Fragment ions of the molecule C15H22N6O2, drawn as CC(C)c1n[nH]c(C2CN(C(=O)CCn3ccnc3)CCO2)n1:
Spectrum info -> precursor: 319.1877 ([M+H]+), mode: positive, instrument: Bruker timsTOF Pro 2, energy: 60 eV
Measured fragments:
110.0719	24	C5H8N3+
112.0877	26	C5H10N3+
125.0956	65
126.1034	91	C6H12N3+
138.1032	32	C7H12N3+
154.0983	100	C7H12N3O+
164.0798	34	C8H10N3O+
197.1410	26	C9H17N4O+
